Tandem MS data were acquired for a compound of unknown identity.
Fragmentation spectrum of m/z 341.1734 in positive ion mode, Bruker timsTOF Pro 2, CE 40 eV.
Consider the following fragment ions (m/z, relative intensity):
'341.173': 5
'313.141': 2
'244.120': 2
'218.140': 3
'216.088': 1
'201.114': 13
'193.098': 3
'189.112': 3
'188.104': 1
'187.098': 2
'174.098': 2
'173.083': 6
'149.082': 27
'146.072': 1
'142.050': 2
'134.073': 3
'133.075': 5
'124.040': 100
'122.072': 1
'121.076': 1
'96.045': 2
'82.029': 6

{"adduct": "[M+H]+", "neutral_mass": "340.1648", "precursor_ion": "C17H21N6O2+", "fragments": "201.114 C11H13N4+; 173.083 C9H9N4+; 149.082 C7H9N4+; 133.075 C8H9N2+; 124.040 C6H6NO2+; 82.029 C4H4NO+", "formula": "C17H20N6O2", "rdbe": "11", "groups": "amide; aniline nitrogen; pyrrolidine; imidazole", "smiles": "Cc1cn2nc(NC3CCN(C(=O)c4nc(C)oc4C)C3)ccc2n1"}
